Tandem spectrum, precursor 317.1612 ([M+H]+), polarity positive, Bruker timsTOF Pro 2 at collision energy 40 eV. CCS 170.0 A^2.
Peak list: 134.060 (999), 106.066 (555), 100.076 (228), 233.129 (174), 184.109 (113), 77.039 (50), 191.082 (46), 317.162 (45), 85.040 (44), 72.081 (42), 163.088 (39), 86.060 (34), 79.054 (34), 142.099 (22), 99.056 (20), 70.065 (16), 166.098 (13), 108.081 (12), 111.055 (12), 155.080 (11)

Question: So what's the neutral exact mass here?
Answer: 316.1535
Question: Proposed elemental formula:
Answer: C16H20N4O3
Question: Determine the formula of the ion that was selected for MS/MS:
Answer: C16H21N4O3+
Question: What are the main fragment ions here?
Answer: 233.129 C13H17N2O2+; 191.082 C10H11N2O2+; 184.109 C8H14N3O2+; 134.060 C8H8NO+; 106.066 C7H8N+; 100.076 C5H10NO+; 85.040 C3H5N2O+; 77.039 C6H5+
Question: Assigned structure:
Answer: c1nc(C)ccc1CC(=O)N1CC(C)OC(c2nnc(C)o2)C1
Question: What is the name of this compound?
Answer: 1-[(2R,6R)-2-methyl-6-(5-methyl-1,3,4-oxadiazol-2-yl)morpholin-4-yl]-2-(6-methylpyridin-3-yl)ethan-1-one
